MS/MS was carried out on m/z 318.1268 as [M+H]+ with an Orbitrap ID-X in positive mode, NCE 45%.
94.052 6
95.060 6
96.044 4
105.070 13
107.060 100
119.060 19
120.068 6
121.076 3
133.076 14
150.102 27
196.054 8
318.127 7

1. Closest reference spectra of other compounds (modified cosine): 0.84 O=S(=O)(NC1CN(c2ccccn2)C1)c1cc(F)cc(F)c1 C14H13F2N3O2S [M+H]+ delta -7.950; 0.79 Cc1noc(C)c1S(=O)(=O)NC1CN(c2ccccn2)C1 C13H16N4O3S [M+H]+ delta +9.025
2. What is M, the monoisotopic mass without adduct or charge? 317.1198
3. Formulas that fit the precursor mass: C16H19N3O2S (-0.9 ppm), C16H16F5N (-2.4 ppm), C9H16FN9OS (+4.0 ppm), C17H20NO3P (+4.6 ppm); 24 CHNOPSFCl formulas within 5 ppm
4. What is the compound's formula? C16H19N3O2S
5. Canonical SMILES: O=S(=O)(CCc1ccccc1)NC1CN(c2ccccn2)C1
